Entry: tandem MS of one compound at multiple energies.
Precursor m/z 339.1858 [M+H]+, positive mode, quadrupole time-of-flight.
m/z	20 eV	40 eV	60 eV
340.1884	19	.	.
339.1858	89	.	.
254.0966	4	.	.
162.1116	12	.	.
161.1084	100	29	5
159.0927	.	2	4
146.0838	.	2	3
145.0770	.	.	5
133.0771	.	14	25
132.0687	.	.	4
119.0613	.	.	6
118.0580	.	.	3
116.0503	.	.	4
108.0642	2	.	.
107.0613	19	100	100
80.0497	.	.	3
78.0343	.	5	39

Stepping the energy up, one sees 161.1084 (C10H13N2+) lose its lead to 107.0613 (C6H7N2+).
Formula	C16H26N4O2S
Smiles	CN(C1CCN(c2ccccn2)CC1)S(=O)(=O)N1CCCCC1
Name	N-methyl-N-[1-(pyridin-2-yl)piperidin-4-yl]piperidine-1-sulfonamide
